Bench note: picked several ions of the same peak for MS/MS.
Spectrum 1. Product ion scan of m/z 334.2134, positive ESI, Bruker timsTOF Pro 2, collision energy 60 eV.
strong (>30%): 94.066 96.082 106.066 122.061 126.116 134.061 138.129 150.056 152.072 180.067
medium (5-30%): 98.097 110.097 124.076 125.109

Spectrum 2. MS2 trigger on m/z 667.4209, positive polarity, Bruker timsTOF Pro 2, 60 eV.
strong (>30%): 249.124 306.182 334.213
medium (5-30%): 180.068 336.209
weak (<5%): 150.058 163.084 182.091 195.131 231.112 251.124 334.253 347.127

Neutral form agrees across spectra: 333.2061 from 334.2134 as [M+H]+, 333.2068 from 667.4209 as [2M+H]+.
{"formula": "C18H27N3O3", "fragments": "from the [2M+H]+ precursor, 334.213 C18H28N3O3+; 306.182 C16H24N3O3+; 249.124 C13H17N2O3+; 231.112 C13H15N2O2+", "smiles": "O=C(c1coc(C2CCOCC2)n1)N1CCC(N2CCCCC2)C1"}
